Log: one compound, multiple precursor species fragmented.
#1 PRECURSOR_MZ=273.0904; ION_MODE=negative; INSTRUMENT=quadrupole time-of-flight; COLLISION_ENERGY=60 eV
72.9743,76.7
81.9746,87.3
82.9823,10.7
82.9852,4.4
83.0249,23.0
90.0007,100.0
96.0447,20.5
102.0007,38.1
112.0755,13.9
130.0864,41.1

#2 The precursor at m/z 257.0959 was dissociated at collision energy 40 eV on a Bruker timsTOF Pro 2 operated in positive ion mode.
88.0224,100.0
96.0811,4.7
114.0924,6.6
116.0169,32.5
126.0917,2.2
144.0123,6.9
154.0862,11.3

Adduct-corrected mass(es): 274.0977 from 273.0904 as [M-H]-, 274.0992 from 257.0959 as [M+H-H2O]+.
Formula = C11H18N2O4S
Fragments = from the [M+H-H2O]+ precursor, 154.0862 C8H12NO2+; 144.0123 C5H6NO2S+; 116.0169 C4H6NOS+; 114.0924 C6H12NO+; 88.0224 C3H6NS+
Smiles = CC(C)(CCC(=O)O)NC(=O)CN1CSCC1=O
